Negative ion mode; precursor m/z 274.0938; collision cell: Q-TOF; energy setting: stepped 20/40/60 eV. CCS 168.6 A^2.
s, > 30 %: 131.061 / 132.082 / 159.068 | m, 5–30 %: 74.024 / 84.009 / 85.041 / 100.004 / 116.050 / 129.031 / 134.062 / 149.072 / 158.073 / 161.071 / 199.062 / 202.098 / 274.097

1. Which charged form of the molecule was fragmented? [M-H]-
2. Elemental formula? C12H13N5O3
3. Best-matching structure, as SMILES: Cc1ccccc1-c1nnn(CC(=O)NCC(=O)O)n1
4. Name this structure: 2-{2-[5-(2-methylphenyl)-2H-1,2,3,4-tetrazol-2-yl]acetamido}acetic acid
